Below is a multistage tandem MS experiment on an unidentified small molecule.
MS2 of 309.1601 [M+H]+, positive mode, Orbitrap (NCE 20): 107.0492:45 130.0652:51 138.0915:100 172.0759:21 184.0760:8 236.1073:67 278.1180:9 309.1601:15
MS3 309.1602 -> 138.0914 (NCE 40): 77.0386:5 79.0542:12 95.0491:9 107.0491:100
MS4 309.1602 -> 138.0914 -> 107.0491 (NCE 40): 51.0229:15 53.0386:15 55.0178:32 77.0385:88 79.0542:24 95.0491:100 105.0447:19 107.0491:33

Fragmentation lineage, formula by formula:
C19H21N2O2+ -(C11H9NO)-> C8H12NO+ -(CH5N)-> C7H7O+
Q: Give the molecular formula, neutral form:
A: C19H20N2O2
Q: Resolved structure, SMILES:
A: CN(Cc1cccc(O)c1)C(=O)CCc1c[nH]c2ccccc12
